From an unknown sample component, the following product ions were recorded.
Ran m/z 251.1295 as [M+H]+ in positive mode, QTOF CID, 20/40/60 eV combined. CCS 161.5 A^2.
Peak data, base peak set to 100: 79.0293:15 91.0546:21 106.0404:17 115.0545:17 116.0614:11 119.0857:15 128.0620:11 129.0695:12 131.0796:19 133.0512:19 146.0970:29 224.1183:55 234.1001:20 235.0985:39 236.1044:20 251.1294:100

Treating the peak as [M+H]+ leaves a neutral of 251.1295 - 1.0073 = 250.1222 Da.
Filtering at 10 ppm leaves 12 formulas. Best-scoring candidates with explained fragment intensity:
C15H14N4 +1.5 ppm, 88%
C12H15FN4O -3.1 ppm, 82%
C14H19ClN2 -5.8 ppm, 70%
Record: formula C15H14N4; mass accuracy +1.5 ppm; RDBE 11; chosen by fragment support.
Sub-formulas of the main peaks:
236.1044 C14H12N4+, loss of a methyl radical (CH3)
235.0985 C14H11N4+, loss of CH4
224.1183 C14H14N3+, loss of hydrogen cyanide (CHN)
146.0970 C10H12N+, loss of C5H3N3
133.0512 C6H5N4+, loss of C9H10
119.0857 C9H11+, loss of C6H4N4
115.0545 C9H7+, loss of C6H8N4
106.0404 C5H4N3+, loss of C10H11N
91.0546 C7H7+, loss of C8H8N4; benzyl/tropylium
Best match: Cc1cccc2c1CN(c1nccnc1C#N)CC2 [C15H14N4]
